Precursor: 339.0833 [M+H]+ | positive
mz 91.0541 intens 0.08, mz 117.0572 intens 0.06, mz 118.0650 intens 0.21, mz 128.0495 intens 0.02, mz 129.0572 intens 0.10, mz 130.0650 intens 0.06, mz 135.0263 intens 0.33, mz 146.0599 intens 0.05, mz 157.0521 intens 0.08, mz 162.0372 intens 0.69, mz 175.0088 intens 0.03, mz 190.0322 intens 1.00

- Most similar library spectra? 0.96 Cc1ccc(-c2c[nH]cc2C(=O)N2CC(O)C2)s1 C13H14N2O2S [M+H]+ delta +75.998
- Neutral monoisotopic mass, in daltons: 338.0759
- What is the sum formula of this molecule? C15H18N2O3S2
- Assigned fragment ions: 190.0322 C10H8NOS+, 162.0372 C9H8NS+, 146.0599 C9H8NO+
- Substructures: amide, sulfone, pyrrolidine, thiophene
- Can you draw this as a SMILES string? Cc1ccc(-c2c[nH]cc2C(=O)N2CCC(S(C)(=O)=O)C2)s1
- MS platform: Orbitrap ID-X
- Which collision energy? 60% (normalized)
